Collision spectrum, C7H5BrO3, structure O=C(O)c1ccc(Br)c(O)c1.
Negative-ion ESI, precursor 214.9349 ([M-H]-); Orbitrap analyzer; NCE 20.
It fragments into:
78.9185   1.00, 91.0186   0.05, 170.9447   0.64, 214.9344   0.76
